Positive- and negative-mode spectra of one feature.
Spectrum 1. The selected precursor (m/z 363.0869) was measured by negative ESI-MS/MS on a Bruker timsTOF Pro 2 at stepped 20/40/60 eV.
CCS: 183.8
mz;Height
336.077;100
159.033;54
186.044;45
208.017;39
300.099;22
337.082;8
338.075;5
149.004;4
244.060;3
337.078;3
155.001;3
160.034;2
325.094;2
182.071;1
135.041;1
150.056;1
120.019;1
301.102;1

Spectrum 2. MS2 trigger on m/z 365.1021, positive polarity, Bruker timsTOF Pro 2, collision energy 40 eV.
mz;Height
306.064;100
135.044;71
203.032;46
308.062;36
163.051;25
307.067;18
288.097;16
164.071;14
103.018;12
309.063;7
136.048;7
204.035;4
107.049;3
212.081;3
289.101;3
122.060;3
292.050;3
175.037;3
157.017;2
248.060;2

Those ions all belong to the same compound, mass 364.0942 from 363.0869 as [M-H]-, 364.0948 from 365.1021 as [M+H]+.
Identify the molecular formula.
C16H17ClN4O4
Key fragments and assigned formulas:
from the [M+H]+ precursor, 306.064 C14H13ClN3O3+; 212.081 C12H10N3O+; 135.044 C8H7O2+; 107.049 C7H7O+; 103.018 C7H3O+
Structure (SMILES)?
CNC(=O)CN(C)c1cnn(-c2ccc(C(=O)OC)cc2)c(=O)c1Cl
